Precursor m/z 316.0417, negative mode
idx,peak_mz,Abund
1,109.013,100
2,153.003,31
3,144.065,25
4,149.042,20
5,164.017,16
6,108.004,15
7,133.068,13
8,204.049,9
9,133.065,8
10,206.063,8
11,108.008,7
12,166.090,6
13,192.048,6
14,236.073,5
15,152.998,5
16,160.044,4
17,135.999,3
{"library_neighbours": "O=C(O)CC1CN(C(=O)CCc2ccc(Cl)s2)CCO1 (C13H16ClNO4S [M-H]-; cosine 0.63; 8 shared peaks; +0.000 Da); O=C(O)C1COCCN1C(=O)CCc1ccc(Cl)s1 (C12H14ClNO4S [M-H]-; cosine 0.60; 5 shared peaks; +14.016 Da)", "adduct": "[M-H]-", "neutral_mass": "317.0489", "formula": "C13H16ClNO4S", "precursor_ion": "C13H15ClNO4S-", "fragments": "204.049 C11H10NOS-; 166.090 C9H12NO2-; 164.017 C8H6NOS-; 109.013 C6H5S-; 108.004 C6H4S-", "smiles": "O=C(O)CC1CN(C(=O)C(C)c2ccc(Cl)s2)CCO1", "instrument": "Bruker timsTOF Pro 2", "collision_energy": "40 eV", "ccs": "171.9"}
